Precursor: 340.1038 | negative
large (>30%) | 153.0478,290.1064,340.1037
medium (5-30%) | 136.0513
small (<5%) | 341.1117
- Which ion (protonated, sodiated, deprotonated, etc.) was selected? [M-H]-
- Assigned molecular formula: C16H18ClF2N3O
- Major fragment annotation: 290.1064 C15H17ClN3O-, 153.0478 C9H10Cl-, 136.0513 C6H6N3O-
- Structure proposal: CC(C)(C(=O)NCCc1nccn1C(F)F)c1cccc(Cl)c1
- MS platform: Bruker timsTOF Pro 2
- CE: 20 eV
- Collision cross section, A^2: 178.1
